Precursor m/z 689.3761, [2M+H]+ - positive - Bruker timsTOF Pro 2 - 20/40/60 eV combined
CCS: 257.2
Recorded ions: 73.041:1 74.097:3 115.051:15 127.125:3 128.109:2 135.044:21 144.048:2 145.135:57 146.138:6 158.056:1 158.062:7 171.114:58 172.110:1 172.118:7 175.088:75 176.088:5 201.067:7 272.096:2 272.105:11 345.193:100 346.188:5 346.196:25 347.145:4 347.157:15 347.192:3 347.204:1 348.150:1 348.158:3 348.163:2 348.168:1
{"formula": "C18H24N4O3", "fragments": "345.193 C18H25N4O3+, 272.105 C14H14N3O3+, 201.067 C11H9N2O2+, 175.088 C10H11N2O+, 171.114 C8H15N2O2+, 158.062 C10H8NO+, 145.135 C7H17N2O+, 115.051 C4H7N2O2+", "groups": "amide; urea; benzene ring", "smiles": "o1nc(-c2ccccc2)cc1CNC(=O)NCCC(=O)NC(C)CC"}
